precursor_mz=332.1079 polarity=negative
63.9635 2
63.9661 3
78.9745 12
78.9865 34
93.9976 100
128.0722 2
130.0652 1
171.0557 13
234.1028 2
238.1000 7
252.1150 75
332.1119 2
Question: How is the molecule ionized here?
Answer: [M-H]-
Question: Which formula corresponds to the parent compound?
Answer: C16H19N3O3S
Question: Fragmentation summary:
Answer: 252.1150 C15H14N3O-, 238.1000 C14H12N3O-, 171.0557 C10H7N2O-, 93.9976 CH4NO2S-, 78.9865 CH3O2S-, 78.9745 HNO2S-
Question: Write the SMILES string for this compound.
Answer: Cn1cccc1C(=O)Nc1cccc2c1CCN(S(C)(=O)=O)C2
Question: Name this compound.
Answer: N-(2-methanesulfonyl-1,2,3,4-tetrahydroisoquinolin-5-yl)-1-methyl-1H-pyrrole-2-carboxamide
Question: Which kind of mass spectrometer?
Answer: Bruker timsTOF Pro 2
Question: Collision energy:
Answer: 40 eV
Question: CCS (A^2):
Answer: 178.1
